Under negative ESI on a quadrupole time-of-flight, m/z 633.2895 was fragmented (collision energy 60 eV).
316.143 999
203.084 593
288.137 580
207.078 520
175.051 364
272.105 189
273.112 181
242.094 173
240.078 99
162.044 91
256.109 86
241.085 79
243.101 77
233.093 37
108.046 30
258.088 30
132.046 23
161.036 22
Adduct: [2M-H]-
Neutral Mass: 317.1488
Formula: C15H19N5O3
Fragments: 316.143 C15H18N5O3-, 233.093 C12H13N2O3-, 207.078 C10H11N2O3-, 203.084 C11H11N2O2-, 175.051 C9H7N2O2-, 108.046 C6H6NO-
Smiles: COC1CN(C(=O)c2cc(C)nc(O)c2)CC1c1cn(C)nn1
